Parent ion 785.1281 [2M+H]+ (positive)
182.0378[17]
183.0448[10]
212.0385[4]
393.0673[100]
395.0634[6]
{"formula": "C18H17ClN2O4S", "smiles": "CC1CN(S(=O)(=O)c2ccc3c(c2)C(=O)NCC3)c2cccc(Cl)c2O1", "instrument": "Bruker timsTOF Pro 2", "collision_energy": "40 eV", "ccs": "257.2"}
